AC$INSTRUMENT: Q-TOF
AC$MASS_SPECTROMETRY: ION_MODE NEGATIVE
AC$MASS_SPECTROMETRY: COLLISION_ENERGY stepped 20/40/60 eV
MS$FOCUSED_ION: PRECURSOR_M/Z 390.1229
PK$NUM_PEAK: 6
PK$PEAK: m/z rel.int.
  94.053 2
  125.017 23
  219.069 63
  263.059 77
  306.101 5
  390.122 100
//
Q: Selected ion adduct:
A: [M-H]-
Q: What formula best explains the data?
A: C19H22ClN3O4
Q: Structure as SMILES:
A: Cc1nn(Cc2ccccc2Cl)c(C)c1C(=O)N1CCOC(CC(=O)O)C1
Q: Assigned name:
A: 2-(4-{1-[(2-chlorophenyl)methyl]-3,5-dimethyl-1H-pyrazole-4-carbonyl}morpholin-2-yl)acetic acid
